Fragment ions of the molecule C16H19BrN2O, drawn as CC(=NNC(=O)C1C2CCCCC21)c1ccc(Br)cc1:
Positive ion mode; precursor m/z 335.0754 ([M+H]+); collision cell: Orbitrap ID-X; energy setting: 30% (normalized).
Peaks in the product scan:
strong (>30%): 238.9818 [C9H8BrN2O+] 195.9758 [C8H7BrN+] 335.0757 [C16H20BrN2O+]
medium (5-30%): 213.0024 [C8H10BrN2+] 197.9914 [C8H9BrN+] 123.0804 [C8H11O+] 95.0854 [C7H11+]
weak (<5%): 121.0647 [C8H9O+] 140.1069 [C8H14NO+] 138.0913 [C8H12NO+] 81.0697 [C6H9+] 293.0656 [C14H18BrN2+] 120.0807 [C8H10N+] 93.0698 [C7H9+]
